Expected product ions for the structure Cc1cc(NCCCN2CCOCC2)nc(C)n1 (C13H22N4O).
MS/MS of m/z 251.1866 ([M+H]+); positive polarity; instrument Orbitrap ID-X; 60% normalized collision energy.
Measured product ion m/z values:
abundant (30-100%): 100.075 [C5H10NO+]	136.087 [C7H10N3+]
less abundant (5-30%): 56.049 [C3H6N+]	70.065 [C4H8N+]	109.076 [C6H9N2+]	128.107 [C7H14NO+]	164.118 [C9H14N3+]
low abundance (0-5%): 54.034 [C3H4N+]	72.080 [C4H10N+]	107.060 [C6H7N2+]
